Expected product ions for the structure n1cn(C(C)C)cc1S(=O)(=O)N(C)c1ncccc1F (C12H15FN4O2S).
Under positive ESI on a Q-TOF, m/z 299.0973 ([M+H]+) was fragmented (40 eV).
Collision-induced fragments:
130.991 | 100 [C3H3N2O2S+]; 98.040 | 58 [C5H5FN+]; 173.038 | 51 [C6H9N2O2S+]; 126.059 | 33; 125.051 | 28 [C6H6FN2+]; 109.077 | 28 [C6H9N2+]; 87.002 | 13 [C2H3N2S+]; 97.033 | 13;
127.067 | 13 [C6H8FN2+]; 114.997 | 7; 70.066 | 6
